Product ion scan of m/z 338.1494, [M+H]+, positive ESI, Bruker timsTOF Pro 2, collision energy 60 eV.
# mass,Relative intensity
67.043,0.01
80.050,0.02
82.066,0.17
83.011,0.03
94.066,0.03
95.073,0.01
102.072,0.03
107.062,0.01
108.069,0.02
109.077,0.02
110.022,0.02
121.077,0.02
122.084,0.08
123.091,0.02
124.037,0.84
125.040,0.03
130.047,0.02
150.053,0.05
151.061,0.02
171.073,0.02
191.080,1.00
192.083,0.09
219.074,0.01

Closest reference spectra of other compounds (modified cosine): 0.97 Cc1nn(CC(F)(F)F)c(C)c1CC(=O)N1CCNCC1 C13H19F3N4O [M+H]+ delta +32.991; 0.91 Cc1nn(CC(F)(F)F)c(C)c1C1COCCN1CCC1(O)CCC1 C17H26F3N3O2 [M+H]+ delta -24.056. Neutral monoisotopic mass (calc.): 337.1413. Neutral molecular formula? C14H19F4N3O2. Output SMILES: n1(CC(F)(F)F)nc(C)c(CC(=O)N2CC(F)CC2CO)c1C.
